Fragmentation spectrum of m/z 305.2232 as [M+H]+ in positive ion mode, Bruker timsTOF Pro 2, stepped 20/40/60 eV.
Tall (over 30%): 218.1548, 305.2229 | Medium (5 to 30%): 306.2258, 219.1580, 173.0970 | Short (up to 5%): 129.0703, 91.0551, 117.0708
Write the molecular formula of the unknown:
C18H28N2O2
Structure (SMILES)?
CCNC(=O)CCN1CCCC(CO)(Cc2ccccc2)C1
